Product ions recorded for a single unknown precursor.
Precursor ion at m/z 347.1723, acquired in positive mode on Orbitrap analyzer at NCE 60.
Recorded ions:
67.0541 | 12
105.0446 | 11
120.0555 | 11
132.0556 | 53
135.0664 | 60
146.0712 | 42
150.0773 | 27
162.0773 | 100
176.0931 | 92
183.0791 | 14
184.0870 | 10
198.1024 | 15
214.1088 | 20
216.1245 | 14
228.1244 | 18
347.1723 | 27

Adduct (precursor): [M+H]+. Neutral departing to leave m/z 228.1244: C6H5N3. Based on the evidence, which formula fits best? C18H18N8. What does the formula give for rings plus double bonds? 14. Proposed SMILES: Cn1cnc2c(N3CC4CN(c5ncccc5C#N)CC4C3)ncnc21.
